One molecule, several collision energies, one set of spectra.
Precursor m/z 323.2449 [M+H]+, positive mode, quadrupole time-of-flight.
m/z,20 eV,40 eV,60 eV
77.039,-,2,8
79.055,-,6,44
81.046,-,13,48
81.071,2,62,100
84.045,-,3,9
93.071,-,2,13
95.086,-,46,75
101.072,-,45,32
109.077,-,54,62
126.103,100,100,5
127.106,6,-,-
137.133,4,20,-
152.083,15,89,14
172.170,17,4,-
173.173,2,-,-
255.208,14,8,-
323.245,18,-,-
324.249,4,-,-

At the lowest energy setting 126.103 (C6H12N3+) is the base peak; at the highest, 81.071 (C6H9+) is.
Question: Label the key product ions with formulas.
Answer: 255.208 C14H27N2O2+, 172.170 C10H22NO+, 152.083 C7H10N3O+, 137.133 C10H17+, 126.103 C6H12N3+, 109.077 C6H9N2+, 101.072 C4H9N2O+, 95.086 C7H11+
Question: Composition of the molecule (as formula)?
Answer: C17H30N4O2
Question: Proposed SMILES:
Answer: CC(Cn1cccn1)NC(=O)NC(C(C)C)C1(CO)CCCC1
Question: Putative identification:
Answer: 1-{1-[1-(hydroxymethyl)cyclopentyl]-2-methylpropyl}-3-[1-(1H-pyrazol-1-yl)propan-2-yl]urea
